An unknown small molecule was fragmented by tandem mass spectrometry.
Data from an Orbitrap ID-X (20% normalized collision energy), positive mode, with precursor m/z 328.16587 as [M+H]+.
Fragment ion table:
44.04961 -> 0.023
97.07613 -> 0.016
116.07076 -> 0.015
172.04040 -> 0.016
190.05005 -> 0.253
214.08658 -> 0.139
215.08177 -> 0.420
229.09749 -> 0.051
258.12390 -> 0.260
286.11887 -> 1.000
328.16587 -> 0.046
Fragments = 286.11887 C15H16N3O3+, 258.12390 C14H16N3O2+, 229.09749 C13H13N2O2+, 215.08177 C12H11N2O2+, 214.08658 C13H12NO2+
Formula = C18H21N3O3
Rdbe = 10
Smiles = CCCOc1nc2ccccc2cc1C(=O)N1CCCNC(=O)C1
